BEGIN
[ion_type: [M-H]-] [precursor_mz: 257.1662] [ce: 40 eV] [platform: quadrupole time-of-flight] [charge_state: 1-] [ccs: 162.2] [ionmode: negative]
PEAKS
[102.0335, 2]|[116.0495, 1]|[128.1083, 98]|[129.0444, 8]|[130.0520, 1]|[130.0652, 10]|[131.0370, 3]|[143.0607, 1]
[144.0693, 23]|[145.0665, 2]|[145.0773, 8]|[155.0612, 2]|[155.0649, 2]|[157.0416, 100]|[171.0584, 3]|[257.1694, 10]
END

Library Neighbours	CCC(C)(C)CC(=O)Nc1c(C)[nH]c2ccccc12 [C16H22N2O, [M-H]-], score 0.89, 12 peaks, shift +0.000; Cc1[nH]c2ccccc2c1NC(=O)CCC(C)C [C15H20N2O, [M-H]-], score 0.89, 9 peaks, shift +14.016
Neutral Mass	258.1732
Formula	C16H22N2O
Precursor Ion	C16H21N2O-
Fragments	157.0416 C9H5N2O-; 144.0693 C9H8N2-; 128.1083 C7H14NO-
Groups	amide, benzene ring, indole
Smiles	Cc1[nH]c2ccccc2c1NC(=O)C(C)C(C)(C)C
Name	2,3,3-trimethyl-N-(2-methyl-1H-indol-3-yl)butanamide
